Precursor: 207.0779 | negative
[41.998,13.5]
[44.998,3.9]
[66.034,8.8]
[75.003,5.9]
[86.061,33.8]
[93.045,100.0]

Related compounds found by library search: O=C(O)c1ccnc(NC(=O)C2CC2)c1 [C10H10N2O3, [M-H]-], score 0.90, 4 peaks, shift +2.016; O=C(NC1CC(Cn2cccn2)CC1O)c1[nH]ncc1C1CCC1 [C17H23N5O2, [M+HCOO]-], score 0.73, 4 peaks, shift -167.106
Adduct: [M-H]-
Uncharged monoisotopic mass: 208.0848
What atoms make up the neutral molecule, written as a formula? C10H12N2O3
MS2 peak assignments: 93.045 C5H5N2-, 86.061 C4H8NO-, 66.034 C4H4N-, 44.998 CHO2-, 41.998 CNO-
Key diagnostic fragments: 41.998 = cyanate
Compound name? 2-isobutyramidoisonicotinic acid
Deduced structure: c1cnc(NC(=O)C(C)C)cc1C(=O)O
MS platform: Orbitrap ID-X
Collision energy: NCE 60
